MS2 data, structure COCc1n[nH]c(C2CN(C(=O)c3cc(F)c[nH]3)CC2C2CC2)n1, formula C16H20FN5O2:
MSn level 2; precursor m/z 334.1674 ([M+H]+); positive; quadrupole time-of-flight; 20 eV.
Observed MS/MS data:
Big peaks (over 30%) | 223.156, 249.135 [C12H17N4O2+], 334.168 [C16H21FN5O2+]
Mid-size peaks (5 to 30%) | 217.109 [C11H13N4O+], 302.142 [C15H17FN5O+], 163.123 [C10H15N2+]
Small peaks (up to 5%) | 191.130, 188.082 [C10H10N3O+], 220.109 [C11H14N3O2+], 174.104
CCS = 179.6
